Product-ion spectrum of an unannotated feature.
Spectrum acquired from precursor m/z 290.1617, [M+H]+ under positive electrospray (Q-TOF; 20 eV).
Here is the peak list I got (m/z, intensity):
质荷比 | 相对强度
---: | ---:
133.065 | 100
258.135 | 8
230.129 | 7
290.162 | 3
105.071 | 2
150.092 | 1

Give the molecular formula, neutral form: C14H19N5O2. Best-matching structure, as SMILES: CCc1ccc(C(=O)NC(C)(COC)c2nn[nH]n2)cc1.
